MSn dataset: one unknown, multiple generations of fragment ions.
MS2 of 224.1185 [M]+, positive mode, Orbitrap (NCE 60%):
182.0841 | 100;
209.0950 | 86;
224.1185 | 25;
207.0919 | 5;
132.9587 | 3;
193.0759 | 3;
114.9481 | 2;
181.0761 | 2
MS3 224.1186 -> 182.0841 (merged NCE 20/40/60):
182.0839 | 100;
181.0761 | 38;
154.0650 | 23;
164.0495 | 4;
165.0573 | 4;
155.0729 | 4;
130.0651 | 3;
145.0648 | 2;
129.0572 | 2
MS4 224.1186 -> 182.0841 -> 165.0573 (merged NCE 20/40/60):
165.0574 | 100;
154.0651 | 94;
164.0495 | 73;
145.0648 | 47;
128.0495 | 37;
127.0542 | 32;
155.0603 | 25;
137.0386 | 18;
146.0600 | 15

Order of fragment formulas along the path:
C14H14N3+ -(C2H4N)-> C12H10N2+ -(H3N)-> C12H7N+
formula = C14H14N3+
smiles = C[n+]1c2cc(N)ccc2cc2ccc(N)cc21
name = 3,6-Diamino-10-methylacridinium
